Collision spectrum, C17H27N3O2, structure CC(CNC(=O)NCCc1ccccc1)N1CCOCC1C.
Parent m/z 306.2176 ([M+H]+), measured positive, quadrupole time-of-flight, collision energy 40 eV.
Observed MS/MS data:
mass=105.070, height=100
mass=205.134, height=76
mass=185.129, height=21
mass=142.123, height=18
mass=127.087, height=11
mass=122.097, height=8
mass=102.092, height=5
mass=103.054, height=4
mass=84.081, height=3
mass=79.055, height=3
mass=77.039, height=3
